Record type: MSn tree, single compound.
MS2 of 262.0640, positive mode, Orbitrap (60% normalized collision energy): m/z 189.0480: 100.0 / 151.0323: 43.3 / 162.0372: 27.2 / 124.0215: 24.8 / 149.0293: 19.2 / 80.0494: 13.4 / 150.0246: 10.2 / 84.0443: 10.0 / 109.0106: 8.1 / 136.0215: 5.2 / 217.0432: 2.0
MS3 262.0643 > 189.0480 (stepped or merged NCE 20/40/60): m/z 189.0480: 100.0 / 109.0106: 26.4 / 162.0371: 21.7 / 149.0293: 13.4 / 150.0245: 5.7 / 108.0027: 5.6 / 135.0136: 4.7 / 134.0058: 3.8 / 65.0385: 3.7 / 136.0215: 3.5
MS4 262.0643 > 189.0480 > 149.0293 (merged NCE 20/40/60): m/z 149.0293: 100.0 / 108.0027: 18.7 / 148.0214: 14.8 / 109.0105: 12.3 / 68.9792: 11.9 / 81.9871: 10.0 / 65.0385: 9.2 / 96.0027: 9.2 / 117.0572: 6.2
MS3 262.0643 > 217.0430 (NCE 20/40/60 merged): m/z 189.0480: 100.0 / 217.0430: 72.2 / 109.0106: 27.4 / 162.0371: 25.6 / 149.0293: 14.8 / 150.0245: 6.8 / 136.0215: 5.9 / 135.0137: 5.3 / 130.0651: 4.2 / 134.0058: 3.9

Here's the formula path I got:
C12H12N3O2S+ -(C2H3NO2)-> C10H9N2S+ -(C2H2N)-> C8H7NS+
C12H12N3O2S+ -(CH3NO)-> C11H9N2OS+
Question: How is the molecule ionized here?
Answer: [M+H]+
Question: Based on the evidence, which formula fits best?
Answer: C12H11N3O2S
Question: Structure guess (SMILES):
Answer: O=C1CCC(Nc2nc3ccccc3s2)C(=O)N1
